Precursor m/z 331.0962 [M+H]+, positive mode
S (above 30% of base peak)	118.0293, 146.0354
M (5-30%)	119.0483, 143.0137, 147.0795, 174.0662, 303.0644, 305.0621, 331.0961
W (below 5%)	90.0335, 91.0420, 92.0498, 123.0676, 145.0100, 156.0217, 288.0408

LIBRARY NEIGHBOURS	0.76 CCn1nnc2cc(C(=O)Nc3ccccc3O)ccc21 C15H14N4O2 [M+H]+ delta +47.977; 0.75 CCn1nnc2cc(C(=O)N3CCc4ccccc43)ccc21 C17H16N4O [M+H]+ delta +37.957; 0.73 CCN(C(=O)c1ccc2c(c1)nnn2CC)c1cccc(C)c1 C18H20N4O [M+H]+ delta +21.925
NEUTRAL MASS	330.0884
CANDIDATE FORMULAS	C16H15ClN4O2 (+1.7 ppm), C11H23O7PS (-3.9 ppm), C18H15FO5 (-4.3 ppm), C19H19FS2 (-7.0 ppm), C13H18F4O3S (-7.1 ppm); 83 CHNOPSFCl formulas within 10 ppm
FORMULA	C16H15ClN4O2
PRECURSOR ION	C16H16ClN4O2+
FRAGMENTS	303.0644 C14H12ClN4O2+; 288.0408 C13H9ClN4O2+; 174.0662 C9H8N3O+; 146.0354 C7H4N3O+; 118.0293 C7H4NO+
NEUTRAL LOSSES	C2H4 (ethylene) to 303.0644
GROUPS	amide, methoxy, benzene ring, aryl chloride
SMILES	CCn1nnc2cc(C(=O)Nc3ccc(OC)c(Cl)c3)ccc21
INSTRUMENT	Bruker timsTOF Pro 2
COLLISION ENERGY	40 eV
CCS	183.3
